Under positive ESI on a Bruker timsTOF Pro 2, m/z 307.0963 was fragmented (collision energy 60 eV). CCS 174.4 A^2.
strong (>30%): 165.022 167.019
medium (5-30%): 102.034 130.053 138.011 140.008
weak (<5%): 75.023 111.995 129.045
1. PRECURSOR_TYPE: [M+H]+
2. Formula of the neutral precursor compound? C14H15ClN4O2
3. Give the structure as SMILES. c1(Cl)ccnc2[nH]cc(Cc3nc(C(C)(C)OC)no3)c12
